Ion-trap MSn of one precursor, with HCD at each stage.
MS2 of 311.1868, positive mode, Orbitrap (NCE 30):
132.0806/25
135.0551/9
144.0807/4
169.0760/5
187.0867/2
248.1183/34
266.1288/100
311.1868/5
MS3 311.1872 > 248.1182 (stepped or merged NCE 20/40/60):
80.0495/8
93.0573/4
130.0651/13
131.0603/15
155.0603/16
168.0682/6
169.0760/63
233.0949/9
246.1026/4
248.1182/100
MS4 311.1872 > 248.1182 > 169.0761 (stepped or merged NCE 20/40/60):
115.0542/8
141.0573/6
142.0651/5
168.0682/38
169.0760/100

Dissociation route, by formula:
C18H23N4O+ -(C2H9NO)-> C16H14N3+ -(C5H5N)-> C11H9N2+
Q: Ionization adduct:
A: [M+H]+
Q: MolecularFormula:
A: C18H22N4O
Q: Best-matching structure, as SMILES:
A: CN(C)C(=O)c1cccnc1N1CCC(c2ccccn2)CC1
